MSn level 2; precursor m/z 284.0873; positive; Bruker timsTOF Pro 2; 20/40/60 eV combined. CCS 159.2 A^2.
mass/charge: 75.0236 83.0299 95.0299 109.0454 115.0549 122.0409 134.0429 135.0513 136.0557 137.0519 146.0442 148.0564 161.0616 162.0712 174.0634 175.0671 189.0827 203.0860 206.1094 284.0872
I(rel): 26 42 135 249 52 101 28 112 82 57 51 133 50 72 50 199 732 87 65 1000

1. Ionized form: [M+H]+
2. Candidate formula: C12H14FN3O2S
3. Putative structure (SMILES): CS(=O)(=O)NCCc1ccn(-c2ccc(F)cc2)n1
4. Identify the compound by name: N-{2-[1-(4-fluorophenyl)-1H-pyrazol-3-yl]ethyl}methanesulfonamide
